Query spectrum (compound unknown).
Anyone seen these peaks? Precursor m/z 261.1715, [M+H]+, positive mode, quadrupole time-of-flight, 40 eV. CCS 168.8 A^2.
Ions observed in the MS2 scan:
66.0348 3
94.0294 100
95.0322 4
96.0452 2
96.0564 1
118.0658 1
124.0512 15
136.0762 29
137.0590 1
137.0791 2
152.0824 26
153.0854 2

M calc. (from [M+H]+): 261.1715 - 1.0073 = 260.1642 Da
Of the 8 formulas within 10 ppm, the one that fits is C14H20N4O (+2.0 ppm, RDBE 7).
Assigned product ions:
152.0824 C7H10N3O+, loss of C7H11N
136.0762 C8H10NO+, loss of C6H11N3
124.0512 C5H6N3O+, loss of C9H15N
94.0294 C5H4NO+, loss of C9H17N3
Bond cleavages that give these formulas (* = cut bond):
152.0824 *C(=O)Nc1cc(CC)nn1C
136.0762 *C(=O)c1cccn1C(C)C
124.0512 *C(=O)Nc1cc(*)nn1C
94.0294 *C(=O)c1cccn1*
With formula C14H20N4O, the structure that explains the spectrum is CCc1cc(NC(=O)c2cccn2C(C)C)n(C)n1.
